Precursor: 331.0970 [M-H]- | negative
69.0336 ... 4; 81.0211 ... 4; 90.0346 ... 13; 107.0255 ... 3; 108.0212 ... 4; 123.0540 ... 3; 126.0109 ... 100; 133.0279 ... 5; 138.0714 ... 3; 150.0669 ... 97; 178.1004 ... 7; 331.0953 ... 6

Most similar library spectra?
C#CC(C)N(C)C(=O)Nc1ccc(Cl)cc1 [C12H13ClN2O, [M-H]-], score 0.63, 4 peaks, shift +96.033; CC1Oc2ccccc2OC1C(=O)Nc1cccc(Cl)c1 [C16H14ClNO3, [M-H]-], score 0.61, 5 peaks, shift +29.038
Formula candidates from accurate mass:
C9H16F4N6OS (+0.1 ppm), C16H17ClN4O2 (+0.8 ppm), C16H19F3O2S (-4.5 ppm), C9H19F2N4O5P (-5.5 ppm), C14H16ClF3N4 (+8.2 ppm); 81 CHNOPSFCl formulas within 10 ppm
Proposed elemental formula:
C16H17ClN4O2
Which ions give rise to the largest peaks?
178.1004 C9H12N3O-, 150.0669 C7H8N3O-, 126.0109 C6H5ClN-, 90.0346 C6H4N-, 69.0336 C4H5O-
2D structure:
Cn1cc(N2CC(C(=O)Nc3ccccc3Cl)CCC2=O)cn1
Which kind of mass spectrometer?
Bruker timsTOF Pro 2
Which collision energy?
40 eV
CCS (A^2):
188.2
